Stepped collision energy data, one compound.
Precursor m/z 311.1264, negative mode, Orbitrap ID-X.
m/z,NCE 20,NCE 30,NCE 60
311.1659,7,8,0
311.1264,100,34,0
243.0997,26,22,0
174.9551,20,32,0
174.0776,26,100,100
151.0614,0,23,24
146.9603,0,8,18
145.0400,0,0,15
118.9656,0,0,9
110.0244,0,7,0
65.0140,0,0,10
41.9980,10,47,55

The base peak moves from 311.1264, C15H15N6O2-, at the lowest energy to 174.0776, C8H8N5-, at the highest.
ADDUCT: [M-H]-
FRAGMENTS: 243.0997 C11H11N6O-; 174.0776 C8H8N5-; 65.0140 C3HN2-; 41.9980 CNO-
FORMULA: C15H16N6O2
SMILES: c1(NCCNC(=O)c2ccco2)cc(-n2ccnc2C)ncn1
